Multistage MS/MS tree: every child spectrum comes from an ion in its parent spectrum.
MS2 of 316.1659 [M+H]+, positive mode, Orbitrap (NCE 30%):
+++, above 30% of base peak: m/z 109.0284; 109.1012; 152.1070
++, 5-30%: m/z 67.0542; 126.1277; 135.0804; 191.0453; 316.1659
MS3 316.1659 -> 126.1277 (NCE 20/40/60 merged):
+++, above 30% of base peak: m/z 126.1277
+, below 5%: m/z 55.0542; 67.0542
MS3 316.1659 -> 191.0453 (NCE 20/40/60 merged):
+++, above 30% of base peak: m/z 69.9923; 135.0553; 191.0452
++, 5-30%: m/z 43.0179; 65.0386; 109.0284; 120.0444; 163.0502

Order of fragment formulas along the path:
C17H22N3O3+ -(C9H6N2O3)-> C8H16N+
C17H22N3O3+ -(C8H15N)-> C9H7N2O3+
{"formula": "C17H21N3O3", "smiles": "C1CCC2CN(C(=O)Nc3cc(-c4ccoc4C)on3)CC2C1"}
